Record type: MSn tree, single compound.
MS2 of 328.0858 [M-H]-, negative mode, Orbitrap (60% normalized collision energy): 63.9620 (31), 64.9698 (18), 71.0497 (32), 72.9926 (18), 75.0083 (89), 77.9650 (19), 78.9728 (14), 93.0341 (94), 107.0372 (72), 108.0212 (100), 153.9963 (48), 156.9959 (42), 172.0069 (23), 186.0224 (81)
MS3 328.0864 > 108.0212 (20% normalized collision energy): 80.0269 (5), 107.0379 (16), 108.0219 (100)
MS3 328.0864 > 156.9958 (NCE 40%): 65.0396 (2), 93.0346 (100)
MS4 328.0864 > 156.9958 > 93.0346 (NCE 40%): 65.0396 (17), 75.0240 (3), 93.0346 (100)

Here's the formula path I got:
C14H18NO6S- -(C8H13NO3)-> C6H5O3S- -(O2S)-> C6H5O-
1. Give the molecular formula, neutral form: C14H19NO6S
2. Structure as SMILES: COc1ccccc1S(=O)(=O)N1CCC(OCC(=O)O)CC1
